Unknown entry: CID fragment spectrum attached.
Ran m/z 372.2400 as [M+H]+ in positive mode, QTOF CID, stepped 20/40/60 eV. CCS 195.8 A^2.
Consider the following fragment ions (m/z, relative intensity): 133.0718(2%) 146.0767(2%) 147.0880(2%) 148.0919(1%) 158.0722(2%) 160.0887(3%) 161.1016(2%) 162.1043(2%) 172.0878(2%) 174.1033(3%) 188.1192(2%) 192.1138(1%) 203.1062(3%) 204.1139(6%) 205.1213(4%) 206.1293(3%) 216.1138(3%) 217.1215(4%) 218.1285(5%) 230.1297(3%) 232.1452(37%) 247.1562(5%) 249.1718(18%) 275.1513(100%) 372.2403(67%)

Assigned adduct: [M+H]+. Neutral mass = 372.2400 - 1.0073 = 371.2327 Da.
Mass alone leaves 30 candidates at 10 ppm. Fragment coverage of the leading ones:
C11H31FN9O2P +1.3 ppm, 95%
C20H29N5O2 +1.6 ppm, 97%
C15H27F2N9 -8.1 ppm, 94%
C18H28F3N5 +8.2 ppm, 97%
Both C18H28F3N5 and C20H29N5O2 rationalize the MS/MS pattern to the same extent, and the correct formula is C20H29N5O2 (+1.6 ppm, RDBE 9).
Subformula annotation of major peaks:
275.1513 C14H19N4O2+, loss of C6H11N
249.1718 C13H21N4O+, loss of C7H9NO
247.1562 C13H19N4O+, loss of C7H11NO
232.1452 C13H18N3O+, loss of C7H12N2O
218.1285 C12H16N3O+, loss of C8H14N2O
206.1293 C11H16N3O+, loss of C9H14N2O
204.1139 C11H14N3O+, loss of C9H16N2O
Fragment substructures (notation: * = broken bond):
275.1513 *C(=O)N1CCC(c2nccc(N3CCOCC3)n2)CC1
249.1718 *N1CCC(c2nccc(N3CCOCC3)n2)CC1
247.1562 *N1CCC(c2nccc(N3CCOCC3)n2)CC1
232.1452 *CCC(CC*)c1nccc(N2CCOCC2)n1
Structure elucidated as O=C(NC1CC=CCC1)N1CCC(c2nccc(N3CCOCC3)n2)CC1; its formula is C20H29N5O2.
